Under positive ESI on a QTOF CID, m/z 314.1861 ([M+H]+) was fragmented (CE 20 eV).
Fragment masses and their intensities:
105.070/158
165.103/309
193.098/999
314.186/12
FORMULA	C18H23N3O2
FRAGMENTS	193.098 C10H13N2O2+; 165.103 C9H13N2O+; 105.070 C8H9+
SMILES	Cc1ccc(CNC(=O)Cn2nc(C(C)(C)C)ccc2=O)cc1
